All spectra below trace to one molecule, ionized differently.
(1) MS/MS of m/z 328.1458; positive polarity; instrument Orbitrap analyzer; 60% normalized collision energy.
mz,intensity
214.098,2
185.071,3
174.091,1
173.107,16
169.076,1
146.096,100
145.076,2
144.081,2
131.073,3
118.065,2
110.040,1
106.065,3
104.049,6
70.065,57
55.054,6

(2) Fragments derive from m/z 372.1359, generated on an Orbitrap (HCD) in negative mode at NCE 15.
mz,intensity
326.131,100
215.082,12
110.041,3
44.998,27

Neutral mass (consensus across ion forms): 327.1385 from 328.1458 as [M+H]+, 327.1377 from 372.1359 as [M+HCOO]-
- What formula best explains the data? C18H18FN3O2
- What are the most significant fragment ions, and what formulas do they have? from the [M+HCOO]- precursor, 326.131 C18H17FN3O2-; 215.082 C12H11N2O2-; 110.041 C6H5FN-
- Proposed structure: O=C(Nc1cccc(F)c1)NC1CCCN(c2ccccc2)C1=O
